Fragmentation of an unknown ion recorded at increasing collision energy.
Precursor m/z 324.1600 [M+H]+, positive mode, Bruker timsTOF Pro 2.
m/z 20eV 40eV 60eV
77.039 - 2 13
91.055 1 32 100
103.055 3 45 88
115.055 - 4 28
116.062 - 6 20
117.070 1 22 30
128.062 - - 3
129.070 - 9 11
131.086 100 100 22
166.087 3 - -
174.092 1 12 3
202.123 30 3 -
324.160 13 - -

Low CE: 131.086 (C10H11+) most intense. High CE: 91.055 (C7H7+) most intense.
Main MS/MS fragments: 202.123 C13H16NO+; 174.092 C11H12NO+; 131.086 C10H11+; 129.070 C10H9+; 117.070 C9H9+; 116.062 C9H8+; 115.055 C9H7+; 103.055 C8H7+. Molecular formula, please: C20H21NO3. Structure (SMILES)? O=C(N1CCOc2ccc(O)cc2C1)C1(c2ccccc2)CCC1.
